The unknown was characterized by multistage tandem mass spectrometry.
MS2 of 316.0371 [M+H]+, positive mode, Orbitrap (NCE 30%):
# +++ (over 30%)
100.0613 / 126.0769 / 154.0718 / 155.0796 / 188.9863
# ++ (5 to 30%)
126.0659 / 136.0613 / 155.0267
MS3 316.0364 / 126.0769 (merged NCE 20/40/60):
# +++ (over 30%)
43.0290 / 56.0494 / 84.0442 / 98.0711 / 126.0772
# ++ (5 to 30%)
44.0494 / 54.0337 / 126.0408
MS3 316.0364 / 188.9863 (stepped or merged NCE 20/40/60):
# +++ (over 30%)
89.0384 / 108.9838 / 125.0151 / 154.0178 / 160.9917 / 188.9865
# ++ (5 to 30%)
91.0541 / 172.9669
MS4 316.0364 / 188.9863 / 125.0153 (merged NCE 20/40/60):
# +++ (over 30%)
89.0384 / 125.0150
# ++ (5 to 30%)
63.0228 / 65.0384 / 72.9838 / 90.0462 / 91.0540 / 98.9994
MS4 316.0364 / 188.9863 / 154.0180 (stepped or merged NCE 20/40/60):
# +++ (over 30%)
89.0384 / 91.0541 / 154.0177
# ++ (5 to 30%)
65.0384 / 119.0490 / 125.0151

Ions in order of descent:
C11H12Cl2N5O2+, minus C7H4Cl2O2 gives C4H8N5+
C11H12Cl2N5O2+, minus C3H5N5O gives C8H7Cl2O+, minus CHClO gives C7H6Cl+
C11H12Cl2N5O2+, minus C3H5N5O gives C8H7Cl2O+, minus Cl gives C8H7ClO+
{"formula": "C11H11Cl2N5O2", "smiles": "CC(Oc1ccc(Cl)cc1Cl)C(=O)Nc1nnn(C)n1"}
